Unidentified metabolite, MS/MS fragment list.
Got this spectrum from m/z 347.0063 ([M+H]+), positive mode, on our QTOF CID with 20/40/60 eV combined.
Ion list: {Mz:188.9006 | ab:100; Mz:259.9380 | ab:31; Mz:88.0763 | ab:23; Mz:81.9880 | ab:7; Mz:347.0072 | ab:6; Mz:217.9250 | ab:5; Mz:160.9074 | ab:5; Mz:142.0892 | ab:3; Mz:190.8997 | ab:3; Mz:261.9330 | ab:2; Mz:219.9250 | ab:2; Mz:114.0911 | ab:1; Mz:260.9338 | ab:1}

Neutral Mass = 345.9987
Precursor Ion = C12H16BrN2O3S+
Fragments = 259.9380 C8H7BrNO2S+; 188.9006 C5H2BrOS+; 88.0763 C4H10NO+
Neutral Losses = C4H9NO (morpholine) to 259.9380
Formula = C12H15BrN2O3S
Rdbe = 6
Groups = amide; morpholine; thiophene; aryl bromide
Smiles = O=C(NCCC(=O)N1CCOCC1)c1csc(Br)c1
